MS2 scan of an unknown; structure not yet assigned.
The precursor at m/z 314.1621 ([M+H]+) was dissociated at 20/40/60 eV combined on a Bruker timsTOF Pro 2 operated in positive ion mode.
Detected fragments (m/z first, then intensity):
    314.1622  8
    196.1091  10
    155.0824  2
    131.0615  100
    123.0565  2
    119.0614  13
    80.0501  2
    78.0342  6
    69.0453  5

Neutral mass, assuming [M+H]+: 314.1621 - 1.0073 = 313.1548 Da.
Accurate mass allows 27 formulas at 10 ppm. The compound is C16H19N5O2 (+3.0 ppm, 10 rings plus double bonds).
Main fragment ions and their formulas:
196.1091 C9H14N3O2+, loss of C7H6N2
131.0615 C8H7N2+, loss of C8H13N3O2
119.0614 C7H7N2+, loss of C9H13N3O2
78.0342 C5H4N+, loss of C11H16N4O2
69.0453 C3H5N2+, loss of C13H15N3O2
Matched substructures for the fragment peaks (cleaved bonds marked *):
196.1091 *CN1CC(OC)CC1c1nc(C)no1
131.0615 *Cc1cnc2ccccn12
119.0614 *c1cnc2ccccn12
We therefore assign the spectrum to COC1CC(c2nc(C)no2)N(Cc2cnc3ccccn23)C1, a compound of formula C16H19N5O2.
Isomers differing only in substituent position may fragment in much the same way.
